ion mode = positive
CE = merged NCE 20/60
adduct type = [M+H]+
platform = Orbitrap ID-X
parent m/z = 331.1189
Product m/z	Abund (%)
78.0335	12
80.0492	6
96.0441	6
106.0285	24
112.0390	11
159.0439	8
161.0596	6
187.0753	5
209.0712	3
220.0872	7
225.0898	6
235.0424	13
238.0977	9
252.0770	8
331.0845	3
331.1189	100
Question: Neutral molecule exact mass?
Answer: 330.1117
Question: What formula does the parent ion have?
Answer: C19H15N4O2+
Question: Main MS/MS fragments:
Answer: 252.0770 C14H10N3O2+, 106.0285 C6H4NO+, 78.0335 C5H4N+
Question: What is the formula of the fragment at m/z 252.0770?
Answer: C14H10N3O2+
Question: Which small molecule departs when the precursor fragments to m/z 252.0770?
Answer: C5H5N
Question: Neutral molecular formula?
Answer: C19H14N4O2
Question: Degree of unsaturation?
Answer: 15
Question: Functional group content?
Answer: amide, benzene ring, pyridine
Question: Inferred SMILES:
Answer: Cc1cc(-c2nc3ncccc3o2)ccc1NC(=O)c1cccnc1
Question: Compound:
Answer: N-[2-methyl-4-([1,3]oxazolo[4,5-b]pyridin-2-yl)phenyl]pyridine-3-carboxamide
